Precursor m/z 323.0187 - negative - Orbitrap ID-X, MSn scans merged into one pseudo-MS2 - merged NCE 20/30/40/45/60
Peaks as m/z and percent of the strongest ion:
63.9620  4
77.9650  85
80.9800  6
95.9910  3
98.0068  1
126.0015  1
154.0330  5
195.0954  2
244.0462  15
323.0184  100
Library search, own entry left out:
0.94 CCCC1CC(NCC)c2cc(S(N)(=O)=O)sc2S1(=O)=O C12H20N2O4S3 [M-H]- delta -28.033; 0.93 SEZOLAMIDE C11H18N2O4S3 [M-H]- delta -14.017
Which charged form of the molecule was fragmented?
[M-H]-
Monoisotopic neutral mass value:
324.0272
Deduce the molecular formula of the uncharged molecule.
C10H16N2O4S3
Major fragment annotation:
244.0462 C10H14NO2S2-; 80.9800 C4HS-; 77.9650 NO2S-; 63.9620 O2S-
Common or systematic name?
dorzolamide
Proposed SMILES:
CCNC1CC(C)S(=O)(=O)c2sc(S(N)(=O)=O)cc21
